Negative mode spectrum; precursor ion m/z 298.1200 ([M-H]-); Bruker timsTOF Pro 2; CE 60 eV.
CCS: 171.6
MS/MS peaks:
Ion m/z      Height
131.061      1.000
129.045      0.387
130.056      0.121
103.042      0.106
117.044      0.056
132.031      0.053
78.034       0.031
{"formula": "C16H17N3O3", "smiles": "Cc1cn2cc(C(=O)NC3CC3C3CC3C(=O)O)ccc2n1", "name": "(1RS,1'RS&,2RS,2'RS&)-2'-{2-methylimidazo[1,2-a]pyridine-6-amido}-[1,1'-bi(cyclopropane)]-2-carboxylic acid"}
